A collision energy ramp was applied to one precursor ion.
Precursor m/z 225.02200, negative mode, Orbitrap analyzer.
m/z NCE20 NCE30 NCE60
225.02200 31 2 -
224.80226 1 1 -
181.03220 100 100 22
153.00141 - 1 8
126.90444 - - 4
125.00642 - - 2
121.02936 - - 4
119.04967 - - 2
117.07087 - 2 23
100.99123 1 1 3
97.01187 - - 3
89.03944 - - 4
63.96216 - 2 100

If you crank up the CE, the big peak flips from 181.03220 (C9H9O2S-) to 63.96216 (O2S-).
- How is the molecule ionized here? [M-H]-
- Provide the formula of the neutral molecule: C10H10O4S
- Give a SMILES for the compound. O=C(O)c1ccc2c(c1)CCCS2(=O)=O
